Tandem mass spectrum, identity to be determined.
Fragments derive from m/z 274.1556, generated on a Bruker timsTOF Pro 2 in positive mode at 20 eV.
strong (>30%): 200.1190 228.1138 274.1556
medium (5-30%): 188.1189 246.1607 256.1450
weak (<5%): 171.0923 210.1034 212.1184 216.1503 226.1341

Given [M+H]+, one obtains M = 274.1556 - 1.0073 = 273.1483 Da.
10 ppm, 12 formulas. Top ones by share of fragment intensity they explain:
C7H21ClFN7O +1.1 ppm, 35%
C15H19N3O2 +2.2 ppm, 99%
C10H20ClN7 +5.3 ppm, 31%
C10H19F4N3O +7.0 ppm, 82%
C8H16FN9O +7.8 ppm, 39%
Flag: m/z 226.1341 has no C10H19F4N3O-derived formula; C15H19N3O2 gives C14H16N3+.
On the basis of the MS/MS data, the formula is C15H19N3O2 (+2.2 ppm; 8 rings and double bonds).
Product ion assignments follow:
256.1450 C15H18N3O+, loss of water (H2O)
246.1607 C14H20N3O+, loss of carbon monoxide (CO)
228.1138 C13H14N3O+, loss of ethanol (C2H6O)
216.1503 C13H18N3+, loss of C2H2O2
200.1190 C12H14N3+, loss of C3H6O2 (methyl acetate or propionic acid)
188.1189 C11H14N3+, loss of C4H6O2
171.0923 C11H11N2+, loss of C4H9NO2
Putative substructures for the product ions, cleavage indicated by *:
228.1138 *CC(=O)Nc1cc(-c2cccc(C)c2C)n[nH]1
188.1189 *Nc1cc(-c2cccc(C)c2C)n[nH]1
171.0923 *c1cc(-c2cccc(C)c2C)n[nH]1
We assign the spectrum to N-[3-(2,3-dimethylphenyl)-1H-pyrazol-5-yl]-2-ethoxyacetamide, formula C15H19N3O2, SMILES O=C(COCC)Nc1cc(-c2cccc(C)c2C)n[nH]1.
